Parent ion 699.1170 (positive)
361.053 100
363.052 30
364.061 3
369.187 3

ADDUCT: [2M+Na]+
NEUTRAL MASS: 338.0634
FORMULA: C16H13ClF2N2O2
INSTRUMENT: Bruker timsTOF Pro 2
COLLISION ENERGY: 20/40/60 eV combined
CCS: 278.2
